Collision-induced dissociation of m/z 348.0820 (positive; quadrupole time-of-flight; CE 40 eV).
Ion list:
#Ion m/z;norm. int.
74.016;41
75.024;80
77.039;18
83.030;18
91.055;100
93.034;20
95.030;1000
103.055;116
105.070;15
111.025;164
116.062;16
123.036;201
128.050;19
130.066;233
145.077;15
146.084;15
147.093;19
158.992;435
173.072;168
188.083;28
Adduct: [M+H]+. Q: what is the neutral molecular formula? C16H14FN3O3S. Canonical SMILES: O=S(=O)(Nc1nnc(CCc2ccccc2)o1)c1ccccc1F.
